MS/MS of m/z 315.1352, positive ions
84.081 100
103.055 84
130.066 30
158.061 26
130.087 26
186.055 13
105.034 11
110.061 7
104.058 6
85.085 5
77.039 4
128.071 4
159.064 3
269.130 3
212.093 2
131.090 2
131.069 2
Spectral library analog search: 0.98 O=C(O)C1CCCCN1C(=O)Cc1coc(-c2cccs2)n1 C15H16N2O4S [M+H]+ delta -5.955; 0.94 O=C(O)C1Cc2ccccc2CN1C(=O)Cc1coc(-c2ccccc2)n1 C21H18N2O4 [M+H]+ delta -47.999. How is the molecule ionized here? [M+H]+. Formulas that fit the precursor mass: C8H23N6O3PS (-3.4 ppm), C17H18N2O4 (+4.0 ppm), C12H24F2N2OS2 (-6.0 ppm); 48 CHNOPSFCl formulas within 10 ppm. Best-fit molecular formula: C17H18N2O4. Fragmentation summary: 158.061 C10H8NO+, 130.066 C9H8N+, 84.081 C5H10N+. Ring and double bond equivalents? 10. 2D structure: O=C(O)C1CCCCN1C(=O)Cc1coc(-c2ccccc2)n1. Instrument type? Bruker timsTOF Pro 2. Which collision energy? 40 eV.
